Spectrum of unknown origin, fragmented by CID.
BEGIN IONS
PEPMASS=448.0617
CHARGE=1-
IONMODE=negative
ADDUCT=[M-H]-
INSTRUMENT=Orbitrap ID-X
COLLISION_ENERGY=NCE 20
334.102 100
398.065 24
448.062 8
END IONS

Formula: C20H17F2N3O3S2
Smiles: C1SCc2c1nn(-c1ccc(C)cc1)c2NC(=O)c1ccccc1S(=O)(=O)C(F)F
